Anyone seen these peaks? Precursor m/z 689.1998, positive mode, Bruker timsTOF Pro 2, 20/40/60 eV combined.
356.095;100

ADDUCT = [2M+Na]+
NEUTRAL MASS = 333.1049
FORMULA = C12H14F3N5O3
RDBE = 7
